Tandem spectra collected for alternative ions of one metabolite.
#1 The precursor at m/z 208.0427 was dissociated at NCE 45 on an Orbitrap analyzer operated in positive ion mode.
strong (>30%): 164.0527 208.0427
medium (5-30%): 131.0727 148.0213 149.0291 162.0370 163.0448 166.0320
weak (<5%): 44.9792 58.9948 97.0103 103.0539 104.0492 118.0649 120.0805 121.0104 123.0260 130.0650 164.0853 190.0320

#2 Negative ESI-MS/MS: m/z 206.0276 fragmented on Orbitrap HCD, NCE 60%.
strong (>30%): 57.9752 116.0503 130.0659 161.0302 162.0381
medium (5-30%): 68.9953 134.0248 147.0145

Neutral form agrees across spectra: 207.0354 from 208.0427 as [M+H]+, 207.0349 from 206.0276 as [M-H]-.
Question: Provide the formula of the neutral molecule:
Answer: C10H9NO2S
Question: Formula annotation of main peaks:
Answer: from the [M+H]+ precursor, 166.0320 C8H8NOS+, 164.0527 C9H10NS+, 163.0448 C9H9NS+, 162.0370 C9H8NS+, 149.0291 C8H7NS+
Question: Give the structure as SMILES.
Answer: Cc1ccnc2sc(C(=O)O)c(C)c12
Question: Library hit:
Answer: 3,4-dimethylthieno[2,3-b]pyridine-2-carboxylic acid
